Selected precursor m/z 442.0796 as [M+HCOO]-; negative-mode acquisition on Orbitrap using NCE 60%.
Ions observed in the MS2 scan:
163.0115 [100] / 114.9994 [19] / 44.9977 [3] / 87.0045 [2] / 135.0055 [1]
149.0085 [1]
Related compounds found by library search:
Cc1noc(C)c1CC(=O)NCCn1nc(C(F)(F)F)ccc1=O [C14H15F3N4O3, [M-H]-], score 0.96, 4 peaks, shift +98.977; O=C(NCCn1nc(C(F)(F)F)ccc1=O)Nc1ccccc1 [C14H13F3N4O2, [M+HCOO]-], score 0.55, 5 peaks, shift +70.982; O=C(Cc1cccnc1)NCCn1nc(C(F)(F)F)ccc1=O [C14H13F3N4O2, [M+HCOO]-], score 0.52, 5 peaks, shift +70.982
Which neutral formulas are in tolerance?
C16H14F3N5O2S (-1.6 ppm), C16H26Cl2NO2PS (+3.8 ppm), C13H15F4N5O3S (-4.5 ppm), C12H25ClFNO6S2 (+4.6 ppm); 93 CHNOPSFCl formulas within 5 ppm
Provide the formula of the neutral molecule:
C16H14F3N5O2S
Which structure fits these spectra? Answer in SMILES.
n1(C)nc(-c2cccs2)cc1C(=O)NCCn1nc(C(F)(F)F)ccc1=O
